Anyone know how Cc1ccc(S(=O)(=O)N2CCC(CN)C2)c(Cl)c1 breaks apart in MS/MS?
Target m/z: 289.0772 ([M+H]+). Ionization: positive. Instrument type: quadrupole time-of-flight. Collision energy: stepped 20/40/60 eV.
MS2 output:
strong (>30%): 125.0158 188.9779 218.0041 272.0512 289.0778
medium (5-30%): 82.0653 89.0388 98.9997 141.0108 153.0221
weak (<5%): 83.0729 113.0155
CCS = 164.3
